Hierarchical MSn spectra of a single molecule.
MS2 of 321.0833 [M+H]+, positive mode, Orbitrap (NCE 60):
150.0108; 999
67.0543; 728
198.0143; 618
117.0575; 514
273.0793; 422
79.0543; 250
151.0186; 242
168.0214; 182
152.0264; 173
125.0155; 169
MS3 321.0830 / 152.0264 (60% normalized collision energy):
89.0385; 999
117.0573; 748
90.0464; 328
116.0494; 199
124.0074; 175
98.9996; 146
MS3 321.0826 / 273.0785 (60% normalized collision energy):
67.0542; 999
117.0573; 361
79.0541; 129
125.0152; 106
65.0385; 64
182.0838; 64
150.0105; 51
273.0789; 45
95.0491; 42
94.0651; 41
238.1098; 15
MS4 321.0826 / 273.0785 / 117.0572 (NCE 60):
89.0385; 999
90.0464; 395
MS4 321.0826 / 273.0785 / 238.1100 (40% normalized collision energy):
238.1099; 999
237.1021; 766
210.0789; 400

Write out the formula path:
C16H18ClN2OS+, minus CH4S gives C15H14ClN2O+, minus Cl gives C15H14N2O+
Q: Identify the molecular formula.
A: C16H17ClN2OS
Q: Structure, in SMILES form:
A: c12nc(SC)n(-c3cccc(Cl)c3C)c(=O)c1CCCC2
